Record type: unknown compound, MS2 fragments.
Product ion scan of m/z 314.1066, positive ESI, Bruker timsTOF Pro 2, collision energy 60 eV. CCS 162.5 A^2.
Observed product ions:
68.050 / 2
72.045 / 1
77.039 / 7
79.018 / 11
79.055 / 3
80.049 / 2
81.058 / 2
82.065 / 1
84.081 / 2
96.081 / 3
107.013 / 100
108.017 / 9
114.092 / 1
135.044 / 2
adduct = [M+H]+
formula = C14H19NO5S
smiles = CC1CN(S(=O)(=O)c2cccc3c2OCCO3)CC1CO
